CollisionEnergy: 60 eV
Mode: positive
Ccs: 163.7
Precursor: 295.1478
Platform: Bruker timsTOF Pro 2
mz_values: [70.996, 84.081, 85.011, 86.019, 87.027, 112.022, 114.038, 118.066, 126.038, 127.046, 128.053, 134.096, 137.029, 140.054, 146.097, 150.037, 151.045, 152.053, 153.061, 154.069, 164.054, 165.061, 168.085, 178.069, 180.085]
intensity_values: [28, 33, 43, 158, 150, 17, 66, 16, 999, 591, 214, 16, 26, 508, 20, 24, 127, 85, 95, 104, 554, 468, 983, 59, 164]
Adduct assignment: [M+H]+. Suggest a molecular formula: C15H22N2O2S. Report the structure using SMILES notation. Cc1nc(C2CCCN(C(=O)C3CCOC3)C2)sc1C. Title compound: 3-(4,5-dimethyl-1,3-thiazol-2-yl)-1-(oxolane-3-carbonyl)piperidine.
